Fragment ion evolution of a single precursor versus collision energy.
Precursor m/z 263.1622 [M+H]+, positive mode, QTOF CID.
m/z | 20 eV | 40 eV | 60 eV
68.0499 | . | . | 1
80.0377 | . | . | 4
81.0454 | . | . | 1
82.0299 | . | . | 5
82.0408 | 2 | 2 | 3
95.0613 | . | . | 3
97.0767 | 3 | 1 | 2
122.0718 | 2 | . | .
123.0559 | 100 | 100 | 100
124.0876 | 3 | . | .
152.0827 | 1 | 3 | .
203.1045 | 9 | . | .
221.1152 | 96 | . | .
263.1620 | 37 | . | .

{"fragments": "221.1152 C9H13N6O+; 123.0559 C6H7N2O+", "formula": "C12H18N6O", "smiles": "C(=O)(NCc1nncn1C(C)C)c1cc(C)nn1C"}
